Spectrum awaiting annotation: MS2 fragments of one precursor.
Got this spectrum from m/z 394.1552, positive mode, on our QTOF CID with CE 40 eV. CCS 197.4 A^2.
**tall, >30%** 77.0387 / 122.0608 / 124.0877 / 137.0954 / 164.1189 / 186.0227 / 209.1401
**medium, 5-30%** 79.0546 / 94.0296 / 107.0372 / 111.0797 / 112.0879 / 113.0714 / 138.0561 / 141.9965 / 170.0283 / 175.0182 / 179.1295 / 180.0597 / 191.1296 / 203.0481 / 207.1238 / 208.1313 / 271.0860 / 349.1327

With [M+H]+ as the ion type, we get M = 394.1552 - 1.0073 = 393.1479.
We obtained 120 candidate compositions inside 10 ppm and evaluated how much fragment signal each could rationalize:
C16H21FN7O2P +0.2 ppm, 97%
C14H24FN5O5S -0.7 ppm, 97%
C12H18F3N9O3 -1.4 ppm, 97%
C15H17F2N9O2 +1.5 ppm, 97%
C17H23N5O4S +2.2 ppm, 97%
Tie-break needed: C17H23N5O4S = C12H18F3N9O3 on fragment coverage. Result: C17H23N5O4S (+2.2 ppm, RDBE 9).
Fragments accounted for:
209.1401 C10H17N4O+, loss of C7H7NO3S
186.0227 C7H8NO3S+, loss of C10H16N4O
164.1189 C9H14N3+, loss of C8H10N2O4S
141.9965 C5H4NO2S+, loss of C12H20N4O2
124.0877 C6H10N3+, loss of C11H14N2O4S
122.0608 C7H8NO+, loss of C10H16N4O3S
112.0879 C5H10N3+, loss of C12H14N2O4S
Solution: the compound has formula C17H23N5O4S and SMILES CCOc1ccc(S(=O)(=O)NC2CCCN(c3cc(C)nn3C)C2=O)cn1.
Exact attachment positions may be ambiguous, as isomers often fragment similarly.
